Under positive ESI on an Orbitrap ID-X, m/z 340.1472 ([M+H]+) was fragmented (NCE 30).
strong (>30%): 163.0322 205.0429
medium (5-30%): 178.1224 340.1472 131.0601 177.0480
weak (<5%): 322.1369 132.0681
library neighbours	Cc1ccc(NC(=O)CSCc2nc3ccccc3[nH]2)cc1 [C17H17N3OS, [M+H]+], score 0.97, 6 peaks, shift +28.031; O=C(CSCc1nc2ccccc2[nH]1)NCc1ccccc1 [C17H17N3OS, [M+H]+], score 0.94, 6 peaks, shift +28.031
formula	C19H21N3OS
fragments	205.0429 C10H9N2OS+; 178.1224 C11H16NO+; 163.0322 C8H7N2S+
smiles	c1(C)cc(C)cc(C)c1NC(=O)CSCc1nc2ccccc2[nH]1
